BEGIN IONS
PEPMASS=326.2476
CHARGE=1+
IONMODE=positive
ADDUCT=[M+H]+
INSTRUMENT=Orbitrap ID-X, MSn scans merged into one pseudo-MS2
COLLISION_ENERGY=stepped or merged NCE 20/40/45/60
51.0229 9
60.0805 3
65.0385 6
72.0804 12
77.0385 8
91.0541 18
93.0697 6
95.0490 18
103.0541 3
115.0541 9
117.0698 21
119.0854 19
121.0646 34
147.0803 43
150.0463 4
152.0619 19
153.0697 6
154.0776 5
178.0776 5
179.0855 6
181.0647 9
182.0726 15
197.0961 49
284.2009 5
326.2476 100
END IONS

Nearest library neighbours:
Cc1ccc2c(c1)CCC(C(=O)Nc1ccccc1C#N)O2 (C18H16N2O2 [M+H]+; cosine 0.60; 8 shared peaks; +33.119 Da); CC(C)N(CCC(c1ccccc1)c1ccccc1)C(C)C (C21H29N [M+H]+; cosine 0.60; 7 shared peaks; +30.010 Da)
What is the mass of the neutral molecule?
325.2406
Which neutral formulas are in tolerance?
C12H29F2N7O (+0.5 ppm), C22H31NO (-0.7 ppm), C14H33ClFN5 (-1.6 ppm), C17H31F4N (+3.3 ppm), C15H28FN7 (+4.0 ppm); 6 CHNOPSFCl formulas within 5 ppm
Molecular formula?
C22H31NO
Compound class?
Benzenoids > Benzene and substituted derivatives > Diphenylmethanes
Proposed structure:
Cc1ccc(O)c(C(CCN(C(C)C)C(C)C)c2ccccc2)c1
Name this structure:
tolterodine
